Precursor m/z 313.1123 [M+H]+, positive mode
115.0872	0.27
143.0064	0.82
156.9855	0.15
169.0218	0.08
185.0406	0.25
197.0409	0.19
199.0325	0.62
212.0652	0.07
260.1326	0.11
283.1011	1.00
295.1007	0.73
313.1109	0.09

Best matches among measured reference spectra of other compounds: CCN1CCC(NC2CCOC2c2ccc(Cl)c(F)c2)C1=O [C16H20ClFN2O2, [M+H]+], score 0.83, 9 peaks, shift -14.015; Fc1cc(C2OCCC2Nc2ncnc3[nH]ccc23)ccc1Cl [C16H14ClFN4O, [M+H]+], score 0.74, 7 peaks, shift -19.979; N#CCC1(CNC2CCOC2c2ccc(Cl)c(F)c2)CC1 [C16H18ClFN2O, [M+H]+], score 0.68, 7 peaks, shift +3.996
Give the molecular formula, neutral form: C15H18ClFN2O2
Q: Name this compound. 3-{[2-(4-chloro-3-fluorophenyl)oxolan-3-yl]amino}-1-methylpyrrolidin-2-one
Inferred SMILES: CN1CCC(NC2CCOC2c2ccc(Cl)c(F)c2)C1=O
Instrument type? Bruker timsTOF Pro 2
Which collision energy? 20/40 eV combined
Collision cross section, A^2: 174.8
